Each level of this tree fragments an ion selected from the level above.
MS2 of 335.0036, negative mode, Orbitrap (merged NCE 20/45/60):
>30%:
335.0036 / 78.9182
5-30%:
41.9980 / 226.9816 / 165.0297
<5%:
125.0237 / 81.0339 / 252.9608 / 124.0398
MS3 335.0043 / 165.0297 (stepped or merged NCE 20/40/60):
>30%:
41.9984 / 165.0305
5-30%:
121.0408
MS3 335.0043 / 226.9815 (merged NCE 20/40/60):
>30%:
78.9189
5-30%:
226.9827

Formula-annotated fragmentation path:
C14H12BrN2O3-, minus C7H7Br gives C7H5N2O3-
C14H12BrN2O3-, minus C6H4O2 gives C8H8BrN2O-
1. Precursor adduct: [M-H]-
2. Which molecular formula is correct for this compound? C14H13BrN2O3
3. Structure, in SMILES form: Cc1ccc(C(=O)NNC(=O)c2ccoc2C)cc1Br
